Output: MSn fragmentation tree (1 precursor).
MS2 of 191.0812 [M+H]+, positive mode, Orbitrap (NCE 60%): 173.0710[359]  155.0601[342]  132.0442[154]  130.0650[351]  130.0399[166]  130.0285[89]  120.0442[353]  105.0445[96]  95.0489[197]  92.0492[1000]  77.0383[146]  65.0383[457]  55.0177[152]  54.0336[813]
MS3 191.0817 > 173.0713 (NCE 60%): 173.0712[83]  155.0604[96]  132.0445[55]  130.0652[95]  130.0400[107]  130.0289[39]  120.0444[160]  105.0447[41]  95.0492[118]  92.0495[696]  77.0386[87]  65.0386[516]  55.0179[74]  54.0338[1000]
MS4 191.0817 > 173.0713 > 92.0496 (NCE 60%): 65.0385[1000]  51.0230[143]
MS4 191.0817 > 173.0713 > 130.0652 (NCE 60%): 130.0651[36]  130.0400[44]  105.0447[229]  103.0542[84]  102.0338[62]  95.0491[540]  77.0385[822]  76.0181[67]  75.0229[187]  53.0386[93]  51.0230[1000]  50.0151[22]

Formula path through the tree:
C10H11N2O2+ -(H2O)-> C10H9N2O+ -(CHNO)-> C9H8N+
Question: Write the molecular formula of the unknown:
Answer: C10H10N2O2
Question: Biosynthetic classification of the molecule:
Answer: Alkaloids; Anthranilic acid alkaloids
Question: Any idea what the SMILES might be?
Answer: CC(O)c1nc(=O)c2ccccc2[nH]1
Question: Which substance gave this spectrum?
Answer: Chrysogine
